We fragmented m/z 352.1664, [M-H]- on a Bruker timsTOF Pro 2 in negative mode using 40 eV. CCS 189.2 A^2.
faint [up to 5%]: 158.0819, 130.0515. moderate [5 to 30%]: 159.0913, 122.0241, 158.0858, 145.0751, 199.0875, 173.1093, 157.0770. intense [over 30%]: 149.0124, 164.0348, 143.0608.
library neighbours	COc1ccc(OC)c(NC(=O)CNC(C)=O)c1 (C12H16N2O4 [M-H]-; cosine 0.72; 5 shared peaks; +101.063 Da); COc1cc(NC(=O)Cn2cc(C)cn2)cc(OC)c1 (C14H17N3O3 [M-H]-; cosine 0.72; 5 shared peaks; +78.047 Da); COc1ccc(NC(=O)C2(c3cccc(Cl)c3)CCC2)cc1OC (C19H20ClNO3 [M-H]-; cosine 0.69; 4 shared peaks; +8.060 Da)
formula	C20H23N3O3
smiles	CCCc1nc2ccccc2n1CC(=O)Nc1ccc(OC)cc1OC
